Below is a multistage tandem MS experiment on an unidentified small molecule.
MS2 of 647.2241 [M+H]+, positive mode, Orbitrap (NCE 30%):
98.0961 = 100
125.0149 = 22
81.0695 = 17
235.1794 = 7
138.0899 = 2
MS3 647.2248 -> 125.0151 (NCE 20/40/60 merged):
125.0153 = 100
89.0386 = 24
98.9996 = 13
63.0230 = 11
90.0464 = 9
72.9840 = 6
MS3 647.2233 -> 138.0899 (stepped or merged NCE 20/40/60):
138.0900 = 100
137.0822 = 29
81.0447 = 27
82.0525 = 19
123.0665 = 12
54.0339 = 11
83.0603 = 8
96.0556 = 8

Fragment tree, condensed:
C30H40ClN6O4S2+ -(C23H34N6O4S2)-> C7H6Cl+
C30H40ClN6O4S2+ -(C24H30ClN2O4S2)-> C6H10N4+
FORMULA: C30H39ClN6O4S2
SMILES: c1cc(S(=O)(=O)N(Cc2ccnc(NC)n2)C2CCC(N)CC2)ccc1S(=O)(=O)N(Cc1ccc(Cl)cc1)C1CCCC1
NAME: Deltasonamide 2
